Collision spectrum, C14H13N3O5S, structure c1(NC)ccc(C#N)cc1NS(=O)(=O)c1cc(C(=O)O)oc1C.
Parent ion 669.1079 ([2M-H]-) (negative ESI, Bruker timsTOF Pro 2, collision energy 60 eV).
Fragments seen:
**Tall** 144.9964 [C5H5O3S-]	197.0721
**Medium** 81.0349 [C5H5O-]	145.0657	146.0719 [C8H8N3-]	156.0572
